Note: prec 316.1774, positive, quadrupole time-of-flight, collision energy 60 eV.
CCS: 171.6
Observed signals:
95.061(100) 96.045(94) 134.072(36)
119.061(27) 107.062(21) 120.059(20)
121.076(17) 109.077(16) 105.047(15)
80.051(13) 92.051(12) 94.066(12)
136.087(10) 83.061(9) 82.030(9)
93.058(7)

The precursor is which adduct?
[M+H]+
Computed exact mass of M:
315.1695
What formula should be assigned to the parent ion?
C16H22N5O2+
Give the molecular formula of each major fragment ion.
134.072 C7H8N3+, 121.076 C7H9N2+, 119.061 C7H7N2+, 109.077 C6H9N2+, 107.062 C6H7N2+, 105.047 C6H5N2+, 96.045 C5H6NO+, 95.061 C5H7N2+
Annotate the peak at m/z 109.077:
C6H9N2+
To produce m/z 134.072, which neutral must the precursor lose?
C9H14N2O2
Give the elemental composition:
C16H21N5O2
IHD?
9
Annotated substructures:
lactam; secondary amine; pyrazole
Enter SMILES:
Cc1cc(CNC2CC(=O)N(C3CC3)C2c2ccnn2C)on1
Annotated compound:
(4R,5R)-1-cyclopropyl-4-{[(3-methyl-1,2-oxazol-5-yl)methyl]amino}-5-(1-methyl-1H-pyrazol-5-yl)pyrrolidin-2-one
